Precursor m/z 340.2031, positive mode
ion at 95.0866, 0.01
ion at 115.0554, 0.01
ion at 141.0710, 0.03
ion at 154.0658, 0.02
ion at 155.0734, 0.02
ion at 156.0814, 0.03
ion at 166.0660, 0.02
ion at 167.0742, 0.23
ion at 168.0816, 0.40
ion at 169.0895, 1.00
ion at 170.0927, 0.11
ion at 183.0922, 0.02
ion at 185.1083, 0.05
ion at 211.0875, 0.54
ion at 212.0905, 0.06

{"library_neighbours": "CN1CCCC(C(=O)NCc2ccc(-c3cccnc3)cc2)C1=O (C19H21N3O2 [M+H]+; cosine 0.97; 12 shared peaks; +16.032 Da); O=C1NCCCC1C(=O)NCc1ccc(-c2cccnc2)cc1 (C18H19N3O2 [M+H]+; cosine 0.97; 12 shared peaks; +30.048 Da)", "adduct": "[M+H]+", "neutral_mass": "339.1947", "formula": "C20H25N3O2", "fragments": "211.0875 C13H11N2O+, 185.1083 C12H13N2+, 169.0895 C12H11N+, 168.0816 C12H10N+, 167.0742 C12H9N+", "smiles": "O=C(NCCC1CCCCO1)NCc1ccc(-c2cccnc2)cc1", "instrument": "Bruker timsTOF Pro 2", "collision_energy": "60 eV", "ccs": "202.7"}
